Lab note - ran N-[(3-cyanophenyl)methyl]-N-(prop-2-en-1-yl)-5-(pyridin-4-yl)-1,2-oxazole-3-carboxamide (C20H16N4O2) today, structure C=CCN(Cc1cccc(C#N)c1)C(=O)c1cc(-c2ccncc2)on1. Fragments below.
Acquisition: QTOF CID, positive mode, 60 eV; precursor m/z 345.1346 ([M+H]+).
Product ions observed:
78.034 3 C5H4N+
79.042 100 C5H5N+
89.039 25 C7H5+
91.042 4
104.050 8 C7H6N+
116.050 63 C8H6N+
118.053 50 C7H6N2+
147.056 5 C8H7N2O+
CCS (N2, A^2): 183.0
